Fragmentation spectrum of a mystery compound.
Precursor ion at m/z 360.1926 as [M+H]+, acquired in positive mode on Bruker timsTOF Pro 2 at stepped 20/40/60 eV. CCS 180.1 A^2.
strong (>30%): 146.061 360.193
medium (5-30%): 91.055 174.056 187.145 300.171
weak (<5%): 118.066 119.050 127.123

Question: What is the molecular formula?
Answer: C19H25N3O4
Question: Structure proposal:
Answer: COC(=O)C(C)(C)N1CCN(C(=O)CN2Cc3ccccc3C2=O)CC1
